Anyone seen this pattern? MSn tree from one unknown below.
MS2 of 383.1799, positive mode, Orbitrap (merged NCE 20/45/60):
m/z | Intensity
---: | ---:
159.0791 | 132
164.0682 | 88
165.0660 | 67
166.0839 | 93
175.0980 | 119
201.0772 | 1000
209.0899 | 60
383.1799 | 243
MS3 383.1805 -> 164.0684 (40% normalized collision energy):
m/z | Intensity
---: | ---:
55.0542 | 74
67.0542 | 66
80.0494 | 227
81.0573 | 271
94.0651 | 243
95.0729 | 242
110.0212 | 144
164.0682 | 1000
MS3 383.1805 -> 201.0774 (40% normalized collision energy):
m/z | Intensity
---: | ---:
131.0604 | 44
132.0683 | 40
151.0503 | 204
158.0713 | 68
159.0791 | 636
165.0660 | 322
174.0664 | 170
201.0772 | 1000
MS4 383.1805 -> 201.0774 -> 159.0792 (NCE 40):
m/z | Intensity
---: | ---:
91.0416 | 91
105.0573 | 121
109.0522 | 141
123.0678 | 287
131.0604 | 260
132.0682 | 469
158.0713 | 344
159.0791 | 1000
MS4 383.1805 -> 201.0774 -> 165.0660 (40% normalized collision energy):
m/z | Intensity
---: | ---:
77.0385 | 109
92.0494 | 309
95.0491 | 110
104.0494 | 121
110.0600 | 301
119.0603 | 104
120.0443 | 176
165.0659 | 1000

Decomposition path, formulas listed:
C17H22F3N6O+ -(C10H13N5O)-> C7H9F3N+
C17H22F3N6O+ -(C7H13F3N2)-> C10H9N4O+ -(CNO)-> C9H9N3+
Precursor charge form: [M+H]+. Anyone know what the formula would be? C17H21F3N6O. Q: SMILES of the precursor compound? O=C(NCc1ccnc(-n2ccnc2)c1)NCC1CCN(CC(F)(F)F)C1.
